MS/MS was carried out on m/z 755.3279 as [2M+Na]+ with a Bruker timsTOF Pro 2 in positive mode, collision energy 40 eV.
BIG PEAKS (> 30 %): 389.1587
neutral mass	366.1692
formula	C20H22N4O3
precursor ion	C40H44N8NaO6+
fragments	389.1587 C20H22N4NaO3+
rdbe	12
